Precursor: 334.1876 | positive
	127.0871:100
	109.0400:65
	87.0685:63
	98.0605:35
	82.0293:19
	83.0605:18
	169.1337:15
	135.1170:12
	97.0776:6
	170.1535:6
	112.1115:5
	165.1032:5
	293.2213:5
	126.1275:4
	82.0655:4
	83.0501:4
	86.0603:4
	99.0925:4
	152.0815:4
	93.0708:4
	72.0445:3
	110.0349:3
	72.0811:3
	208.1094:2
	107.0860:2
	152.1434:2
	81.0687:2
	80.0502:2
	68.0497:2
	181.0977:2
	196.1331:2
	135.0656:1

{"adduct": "[M+H]+", "neutral_mass": "333.1801", "formula": "C16H23N5O3", "fragments": "127.0871 C6H11N2O+, 109.0400 C5H5N2O+, 98.0605 C5H8NO+", "smiles": "CC(C)C(NC(=O)c1cc(CN(C)C)on1)c1nc(C2CC2)no1", "instrument": "Bruker timsTOF Pro 2", "collision_energy": "40 eV", "ccs": "182.1"}
